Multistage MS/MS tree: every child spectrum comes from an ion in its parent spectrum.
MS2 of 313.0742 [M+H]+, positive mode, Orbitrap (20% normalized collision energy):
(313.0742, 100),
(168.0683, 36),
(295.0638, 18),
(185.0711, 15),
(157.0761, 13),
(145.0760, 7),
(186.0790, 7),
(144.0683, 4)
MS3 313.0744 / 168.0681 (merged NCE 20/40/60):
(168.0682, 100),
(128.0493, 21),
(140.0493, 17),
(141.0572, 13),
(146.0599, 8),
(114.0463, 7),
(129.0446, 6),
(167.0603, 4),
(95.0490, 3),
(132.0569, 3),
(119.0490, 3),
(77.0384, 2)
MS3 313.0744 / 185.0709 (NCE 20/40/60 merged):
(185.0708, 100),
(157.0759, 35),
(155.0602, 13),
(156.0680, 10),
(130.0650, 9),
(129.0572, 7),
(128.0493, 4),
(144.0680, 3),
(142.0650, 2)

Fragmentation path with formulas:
C17H14ClN2O2+, minus C6H6ClO2 gives C11H8N2+
C17H14ClN2O2+, minus C6H5ClO gives C11H9N2O+
Q: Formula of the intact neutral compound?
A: C17H13ClN2O2
Q: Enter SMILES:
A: O=C(COc1ccc(Cl)cc1)Nc1cccc2cccnc12
Q: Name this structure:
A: 2-(4-chlorophenoxy)-N-quinolin-8-ylacetamide
